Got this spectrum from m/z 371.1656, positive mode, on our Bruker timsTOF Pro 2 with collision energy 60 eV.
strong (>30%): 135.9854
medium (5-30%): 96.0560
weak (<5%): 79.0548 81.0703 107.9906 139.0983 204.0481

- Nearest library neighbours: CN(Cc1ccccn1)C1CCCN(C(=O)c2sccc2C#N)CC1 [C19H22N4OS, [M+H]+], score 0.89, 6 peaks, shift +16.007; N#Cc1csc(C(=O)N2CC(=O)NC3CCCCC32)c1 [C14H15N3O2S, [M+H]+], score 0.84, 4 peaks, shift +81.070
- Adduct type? [M+H]+
- Neutral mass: 370.1576
- What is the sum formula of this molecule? C18H22N6OS
- Composition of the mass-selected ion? C18H23N6OS+
- Assign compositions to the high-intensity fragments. 135.9854 C6H2NOS+, 107.9906 C5H2NS+, 96.0560 C4H6N3+
- Structure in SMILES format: CN(Cc1nccc(N)n1)C1CCCN(C(=O)c2sccc2C#N)CC1
